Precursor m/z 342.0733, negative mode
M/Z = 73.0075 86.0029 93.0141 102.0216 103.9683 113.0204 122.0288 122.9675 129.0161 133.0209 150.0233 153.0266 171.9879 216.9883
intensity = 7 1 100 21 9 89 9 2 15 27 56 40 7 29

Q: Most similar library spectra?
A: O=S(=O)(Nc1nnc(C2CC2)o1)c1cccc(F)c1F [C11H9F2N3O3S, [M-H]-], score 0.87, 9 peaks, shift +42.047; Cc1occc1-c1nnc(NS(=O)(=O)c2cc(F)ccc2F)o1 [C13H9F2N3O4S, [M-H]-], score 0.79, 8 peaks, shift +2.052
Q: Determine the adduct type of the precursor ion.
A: [M-H]-
Q: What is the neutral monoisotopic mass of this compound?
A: 343.0802
Q: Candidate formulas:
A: C9H18F4NO6P (-0.6 ppm), C14H15F2N3O3S (+1.0 ppm), C13H14FN3O7 (-2.9 ppm), C17H14FN3O2S (+4.4 ppm), C11H16ClF6NO2 (+9.3 ppm); 91 CHNOPSFCl formulas within 10 ppm
Q: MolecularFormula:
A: C14H15F2N3O3S
Q: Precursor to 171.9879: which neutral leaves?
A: C8H11FN2O
Q: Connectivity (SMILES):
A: n1nc(NS(=O)(=O)c2c(F)cccc2F)oc1CC1CCCC1
Q: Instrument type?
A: Bruker timsTOF Pro 2
Q: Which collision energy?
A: 60 eV
Q: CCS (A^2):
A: 174.7
